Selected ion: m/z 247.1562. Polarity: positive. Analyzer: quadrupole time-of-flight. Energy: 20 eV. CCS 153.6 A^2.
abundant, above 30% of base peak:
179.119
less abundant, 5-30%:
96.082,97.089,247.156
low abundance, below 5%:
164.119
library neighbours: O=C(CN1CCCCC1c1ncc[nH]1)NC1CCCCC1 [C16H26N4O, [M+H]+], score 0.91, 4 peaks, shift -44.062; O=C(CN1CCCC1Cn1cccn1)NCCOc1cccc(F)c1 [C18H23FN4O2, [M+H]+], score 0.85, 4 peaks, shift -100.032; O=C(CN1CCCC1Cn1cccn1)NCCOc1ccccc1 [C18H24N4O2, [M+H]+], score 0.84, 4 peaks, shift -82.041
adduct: [M+H]+
neutral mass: 246.1481
candidate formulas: C10H19FN4O2 (-1.1 ppm), C11H23N2O2P (-3.2 ppm), C13H18N4O (+3.5 ppm), C13H26S2 (+5.4 ppm), C8H18F4N4 (+8.8 ppm); 7 CHNOPSFCl formulas within 10 ppm
formula: C13H18N4O
smiles: Cc1cc(CN2CCCC2Cn2cccn2)no1
